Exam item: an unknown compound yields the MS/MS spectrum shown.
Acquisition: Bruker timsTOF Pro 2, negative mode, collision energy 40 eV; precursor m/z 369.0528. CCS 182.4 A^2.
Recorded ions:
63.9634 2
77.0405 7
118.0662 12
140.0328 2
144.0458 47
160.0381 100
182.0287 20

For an [M-H]- ion, the uncharged species has mass 369.0528 + 1.0073 = 370.0601 Da.
For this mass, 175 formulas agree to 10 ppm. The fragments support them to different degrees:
C11H19N2O8PS +0.3 ppm, 100%
C16H13F3N2O3S +0.5 ppm, 100%
C14H10N8O3S +1.1 ppm, 100%
C10H15FN4O8S +1.7 ppm, 100%
No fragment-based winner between C16H13F3N2O3S and C14H10N8O3S; C16H13F3N2O3S is assigned (+0.5 ppm, RDBE 10).
Annotated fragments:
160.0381 C7H5F3N-, loss of C9H7NO3S
144.0458 C9H6NO-, loss of C7H6F3NO2S
118.0662 C8H8N-, loss of C8H4F3NO3S
Fragment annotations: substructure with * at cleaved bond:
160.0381 *Nc1ccc(C(F)(F)F)cc1
Result: 3-(1,1-dioxo-2,3-dihydro-1lambda6-benzothiophen-3-yl)-1-[4-(trifluoromethyl)phenyl]urea | C16H13F3N2O3S | O=C(Nc1ccc(C(F)(F)F)cc1)NC1CS(=O)(=O)c2ccccc21
